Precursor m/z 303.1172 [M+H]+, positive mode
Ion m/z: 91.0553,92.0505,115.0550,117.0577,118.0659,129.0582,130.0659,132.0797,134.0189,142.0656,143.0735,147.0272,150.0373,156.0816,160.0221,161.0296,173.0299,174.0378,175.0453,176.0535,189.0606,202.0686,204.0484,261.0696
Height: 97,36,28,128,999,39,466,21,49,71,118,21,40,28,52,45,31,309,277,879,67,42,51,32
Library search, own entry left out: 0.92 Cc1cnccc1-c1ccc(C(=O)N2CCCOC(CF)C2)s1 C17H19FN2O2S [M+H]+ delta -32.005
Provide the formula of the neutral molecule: C16H18N2O2S
Functional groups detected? amide, pyridine, morpholine, thiophene
Molecular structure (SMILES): Cc1cnccc1-c1ccc(C(=O)N2CCOCC2C)s1
Instrument: Bruker timsTOF Pro 2
Which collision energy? 60 eV
